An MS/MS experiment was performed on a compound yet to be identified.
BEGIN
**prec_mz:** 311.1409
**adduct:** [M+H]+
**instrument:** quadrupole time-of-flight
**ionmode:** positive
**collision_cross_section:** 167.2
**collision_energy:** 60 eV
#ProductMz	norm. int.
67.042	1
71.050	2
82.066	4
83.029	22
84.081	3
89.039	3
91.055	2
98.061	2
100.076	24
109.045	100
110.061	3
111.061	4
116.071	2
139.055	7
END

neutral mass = 310.1329
precursor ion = C15H20FN2O4+
diagnostic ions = 109.045 = fluorobenzyl, 84.081 = tetrahydropyridinium (piperidine type)
formula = C15H19FN2O4
rdbe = 7
smiles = COc1ccc(F)cc1CC(=O)N1CCCC(O)(C(N)=O)C1
